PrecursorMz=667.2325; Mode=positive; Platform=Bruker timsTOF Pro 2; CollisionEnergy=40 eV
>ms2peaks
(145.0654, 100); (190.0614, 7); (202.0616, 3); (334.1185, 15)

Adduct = [2M+H]+
Formula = C19H15N3O3
Precursor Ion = C38H31N6O6+
Groups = amide, benzene ring, furan, pyrimidine
Smiles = Cc1c(CNC(=O)c2nc3ccccc3c(=O)[nH]2)oc2ccccc12
